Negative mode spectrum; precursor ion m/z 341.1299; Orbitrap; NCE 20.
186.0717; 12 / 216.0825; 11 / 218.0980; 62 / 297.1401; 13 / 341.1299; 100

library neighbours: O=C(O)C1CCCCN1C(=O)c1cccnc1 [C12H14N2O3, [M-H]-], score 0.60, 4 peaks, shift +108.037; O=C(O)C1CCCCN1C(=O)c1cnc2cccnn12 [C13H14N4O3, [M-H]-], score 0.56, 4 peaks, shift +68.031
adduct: [M-H]-
candidate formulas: C7H19F5N8S (-0.5 ppm), C19H19FN2O3 (-2.3 ppm), C10H21F2N6O3P (-2.6 ppm); 35 CHNOPSFCl formulas within 5 ppm
formula: C19H19FN2O3
smiles: O=C(O)c1cccc(C(=O)N2CCCCC2Cc2ccc(F)cc2)n1
